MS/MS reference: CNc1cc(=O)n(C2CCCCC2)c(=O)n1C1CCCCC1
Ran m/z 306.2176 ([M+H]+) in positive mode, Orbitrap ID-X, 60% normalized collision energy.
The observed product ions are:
142.0607	100	C5H8N3O2+
99.0549	40
82.0283	40
55.0539	18	C4H7+
83.0851	9	C6H11+
91.0538	8
125.0341	6	C5H5N2O2+
126.0908	2
